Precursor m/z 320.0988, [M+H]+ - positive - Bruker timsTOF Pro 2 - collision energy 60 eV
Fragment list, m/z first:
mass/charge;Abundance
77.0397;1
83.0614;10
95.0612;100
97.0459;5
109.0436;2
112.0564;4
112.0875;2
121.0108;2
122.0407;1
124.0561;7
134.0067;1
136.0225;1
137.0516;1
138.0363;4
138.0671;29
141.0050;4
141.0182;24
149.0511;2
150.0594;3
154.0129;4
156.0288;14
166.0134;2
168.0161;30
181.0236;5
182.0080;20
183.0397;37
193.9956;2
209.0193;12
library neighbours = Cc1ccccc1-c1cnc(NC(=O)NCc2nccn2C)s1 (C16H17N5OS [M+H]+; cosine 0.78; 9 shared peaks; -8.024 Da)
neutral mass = 319.0903
candidate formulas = C14H14FN5OS (+3.8 ppm), C9H20F2N3O3PS (-5.0 ppm), C16H12F3N3O (-5.4 ppm), C11H12F3N5O3 (+7.2 ppm); 58 CHNOPSFCl formulas within 10 ppm
formula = C14H14FN5OS
rdbe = 10
groups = urea, benzene ring, pyrazole, thiazole, aryl fluoride
smiles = Cc1cc2sc(NC(=O)NCc3ccnn3C)nc2cc1F
